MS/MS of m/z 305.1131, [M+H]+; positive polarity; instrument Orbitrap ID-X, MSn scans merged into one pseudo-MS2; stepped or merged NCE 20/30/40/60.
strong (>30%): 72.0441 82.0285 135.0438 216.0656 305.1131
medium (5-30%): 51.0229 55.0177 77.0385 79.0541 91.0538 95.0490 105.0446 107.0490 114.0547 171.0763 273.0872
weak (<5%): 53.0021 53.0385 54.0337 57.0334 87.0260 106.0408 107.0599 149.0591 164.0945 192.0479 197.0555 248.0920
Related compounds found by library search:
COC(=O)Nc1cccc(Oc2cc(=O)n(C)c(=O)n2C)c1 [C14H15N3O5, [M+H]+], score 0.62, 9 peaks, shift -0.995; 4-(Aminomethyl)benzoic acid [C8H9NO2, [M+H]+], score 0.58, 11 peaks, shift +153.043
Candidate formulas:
C15H16N2O5 (-0.3 ppm), C9H22Cl2N4O3 (-3.5 ppm), C8H13F5N6O (-4.2 ppm), C16H12N6O (-4.7 ppm); 22 CHNOPSFCl formulas within 5 ppm
Write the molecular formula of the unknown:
C15H16N2O5
Determine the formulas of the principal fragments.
273.0872 C14H13N2O4+, 216.0656 C12H10NO3+, 135.0438 C8H7O2+, 107.0490 C7H7O+, 91.0538 C7H7+, 79.0541 C6H7+, 77.0385 C6H5+
Q: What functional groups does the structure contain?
ester; methoxy; benzene ring; pyrimidine
Molecular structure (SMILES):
COC(=O)c1cc(C)ccc1Oc1cc(=O)n(C)c(=O)n1C
State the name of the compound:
methyl 2-[(1,3-dimethyl-2,6-dioxo-1,2,3,6-tetrahydro-4-pyrimidinyl)oxy]-5-methylbenzoate
